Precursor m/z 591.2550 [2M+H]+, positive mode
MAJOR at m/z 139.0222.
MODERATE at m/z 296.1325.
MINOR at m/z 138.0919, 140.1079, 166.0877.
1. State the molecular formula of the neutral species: C15H21NO3S
2. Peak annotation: 296.1325 C15H22NO3S+; 140.1079 C8H14NO+; 139.0222 C7H7OS+
3. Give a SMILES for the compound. Cc1scc(C(=O)N2CCCC(CCC(=O)O)C2)c1C
4. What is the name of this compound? 3-[1-(4,5-dimethylthiophene-3-carbonyl)piperidin-3-yl]propanoic acid
5. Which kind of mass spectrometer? Bruker timsTOF Pro 2
6. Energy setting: 60 eV
7. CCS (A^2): 229.4
